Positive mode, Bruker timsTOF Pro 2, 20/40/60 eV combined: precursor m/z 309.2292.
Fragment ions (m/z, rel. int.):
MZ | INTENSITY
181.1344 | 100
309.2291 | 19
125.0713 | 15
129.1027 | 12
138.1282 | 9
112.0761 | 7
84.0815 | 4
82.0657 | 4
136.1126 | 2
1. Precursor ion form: [M+H]+
2. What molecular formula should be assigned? C16H28N4O2
3. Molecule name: N1-[1-(2-methylprop-2-en-1-yl)piperidin-4-yl]piperidine-1,4-dicarboxamide
4. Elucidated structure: C1CN(CC(=C)C)CCC1NC(=O)N1CCC(C(N)=O)CC1
